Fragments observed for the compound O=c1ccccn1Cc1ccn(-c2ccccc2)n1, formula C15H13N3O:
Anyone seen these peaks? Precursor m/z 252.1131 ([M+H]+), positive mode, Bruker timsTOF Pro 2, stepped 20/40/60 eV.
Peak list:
ms2 = [(77.040,8,"C6H5+"),(89.040,3),(103.056,4),(116.050,6),(117.058,9),(128.050,2,"C9H6N+"),(130.066,14),(156.069,2,"C10H8N2+"),(157.077,100,"C10H9N2+")]
CCS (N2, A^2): 155.0
